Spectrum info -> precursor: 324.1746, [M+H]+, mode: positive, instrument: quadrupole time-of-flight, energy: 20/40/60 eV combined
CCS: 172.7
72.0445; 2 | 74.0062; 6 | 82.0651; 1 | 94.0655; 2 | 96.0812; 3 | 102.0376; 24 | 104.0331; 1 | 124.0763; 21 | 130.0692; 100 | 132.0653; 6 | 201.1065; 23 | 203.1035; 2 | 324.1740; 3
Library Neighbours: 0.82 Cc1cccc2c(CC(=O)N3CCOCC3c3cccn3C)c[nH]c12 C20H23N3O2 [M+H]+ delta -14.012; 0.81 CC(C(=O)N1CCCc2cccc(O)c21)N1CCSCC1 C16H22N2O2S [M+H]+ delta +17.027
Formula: C16H25N3O2S
Fragments: 201.1065 C9H17N2OS+, 130.0692 C6H12NS+, 124.0763 C7H10NO+, 102.0376 C4H8NS+, 96.0812 C6H10N+, 74.0062 C2H4NS+
Smiles: CC(C(=O)N1CCOCC1c1cccn1C)N1CCSCC1
